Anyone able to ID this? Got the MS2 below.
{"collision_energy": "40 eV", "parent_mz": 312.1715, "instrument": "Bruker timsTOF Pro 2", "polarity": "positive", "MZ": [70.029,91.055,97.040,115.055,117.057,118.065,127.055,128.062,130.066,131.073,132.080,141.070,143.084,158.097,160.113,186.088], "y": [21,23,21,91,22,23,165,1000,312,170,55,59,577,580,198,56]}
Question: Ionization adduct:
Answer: [M+H]+
Question: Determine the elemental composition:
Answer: C18H21N3O2
Question: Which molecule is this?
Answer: N-(3-ethyl-5-methyl-1,2-oxazol-4-yl)-2',3'-dihydro-1'H-spiro[cyclopropane-1,4'-isoquinoline]-2'-carboxamide
Question: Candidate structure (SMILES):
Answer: CCc1noc(C)c1NC(=O)N1Cc2ccccc2C2(CC2)C1
